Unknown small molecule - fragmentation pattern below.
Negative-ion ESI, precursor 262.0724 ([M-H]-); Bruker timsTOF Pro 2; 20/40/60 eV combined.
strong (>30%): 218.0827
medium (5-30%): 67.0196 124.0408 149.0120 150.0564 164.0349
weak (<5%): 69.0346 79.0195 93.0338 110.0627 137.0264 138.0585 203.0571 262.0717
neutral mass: 263.0794
precursor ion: C13H12NO5-
fragments: 218.0827 C12H12NO3-, 124.0408 C6H6NO2-, 67.0196 C4H3O-
neutral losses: CO2 (carbon dioxide) to 218.0827
formula: C13H13NO5
rdbe: 8
groups: carboxylic acid, amide, furan
smiles: c1coc(C(=O)N(C)Cc2cc(C(=O)O)c(C)o2)c1
